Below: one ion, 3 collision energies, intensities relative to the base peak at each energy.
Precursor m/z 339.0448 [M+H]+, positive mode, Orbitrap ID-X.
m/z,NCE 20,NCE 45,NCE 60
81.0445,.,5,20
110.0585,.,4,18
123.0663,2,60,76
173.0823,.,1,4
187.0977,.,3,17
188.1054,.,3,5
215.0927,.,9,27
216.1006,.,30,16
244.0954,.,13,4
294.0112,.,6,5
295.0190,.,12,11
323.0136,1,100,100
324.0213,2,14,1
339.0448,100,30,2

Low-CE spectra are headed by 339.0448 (C13H16BrN4O2+); high-CE spectra are headed by 323.0136 (C12H12BrN4O2+).
Fragment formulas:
324.0213 C12H13BrN4O2+; 323.0136 C12H12BrN4O2+; 295.0190 C11H12BrN4O+; 244.0954 C12H12N4O2+; 216.1006 C11H12N4O+; 215.0927 C11H11N4O+; 123.0663 C5H7N4+; 110.0585 C4H6N4+
Assigned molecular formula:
C13H15BrN4O2
Annotated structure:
COc1cc(Cc2cnc(N)nc2N)cc(Br)c1OC
